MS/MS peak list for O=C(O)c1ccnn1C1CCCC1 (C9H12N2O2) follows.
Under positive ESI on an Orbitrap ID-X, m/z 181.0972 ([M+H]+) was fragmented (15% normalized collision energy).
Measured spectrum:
69.069 51 C5H9+
95.024 637 C4H3N2O+
113.034 1000 C4H5N2O2+
181.097 85 C9H13N2O2+
